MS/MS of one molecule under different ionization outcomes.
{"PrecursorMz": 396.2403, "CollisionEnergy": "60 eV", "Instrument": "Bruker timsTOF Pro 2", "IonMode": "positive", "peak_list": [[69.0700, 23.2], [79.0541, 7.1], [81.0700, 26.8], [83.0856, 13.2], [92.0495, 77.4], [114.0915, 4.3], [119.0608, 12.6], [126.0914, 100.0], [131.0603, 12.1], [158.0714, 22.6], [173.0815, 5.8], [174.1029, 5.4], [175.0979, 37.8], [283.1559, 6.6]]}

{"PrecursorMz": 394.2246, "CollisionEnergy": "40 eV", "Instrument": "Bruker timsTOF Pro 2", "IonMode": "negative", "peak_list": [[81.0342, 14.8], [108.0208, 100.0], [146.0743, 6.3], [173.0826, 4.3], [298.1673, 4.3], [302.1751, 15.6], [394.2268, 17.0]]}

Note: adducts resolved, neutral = 395.2330 from 396.2403 as [M+H]+; 395.2319 from 394.2246 as [M-H]-.
FORMULA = C22H29N5O2
FRAGMENTS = from the [M+H]+ precursor, 175.0979 C9H11N4+, 126.0914 C7H12NO+, 92.0495 C6H6N+, 81.0700 C6H9+, 69.0700 C5H9+
SMILES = O=C(Nc1cnn(Cc2ccccn2)c1)C1CCC(NC(=O)C2CCCC2)CC1
